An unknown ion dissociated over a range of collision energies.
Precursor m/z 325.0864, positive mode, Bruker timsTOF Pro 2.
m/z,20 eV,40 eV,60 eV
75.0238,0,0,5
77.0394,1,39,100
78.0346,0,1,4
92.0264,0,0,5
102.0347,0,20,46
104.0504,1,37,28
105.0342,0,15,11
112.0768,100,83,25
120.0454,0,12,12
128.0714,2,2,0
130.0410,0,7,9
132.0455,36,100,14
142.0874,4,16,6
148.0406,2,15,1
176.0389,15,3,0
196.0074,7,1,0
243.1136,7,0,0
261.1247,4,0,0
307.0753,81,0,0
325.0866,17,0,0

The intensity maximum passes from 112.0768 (C6H10NO+) at low energy to 77.0394 (C6H5+) at high energy.
Precursor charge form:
[M+H]+
Main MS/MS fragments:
307.0753 C14H15N2O4S+; 176.0389 C6H10NO3S+; 132.0455 C8H6NO+; 120.0454 C7H6NO+; 112.0768 C6H10NO+; 104.0504 C7H6N+; 102.0347 C7H4N+; 77.0394 C6H5+
What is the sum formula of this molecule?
C14H16N2O5S
Best-matching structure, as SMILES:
CC1CN(S(=O)(=O)Cc2noc3ccccc23)CC1C(=O)O
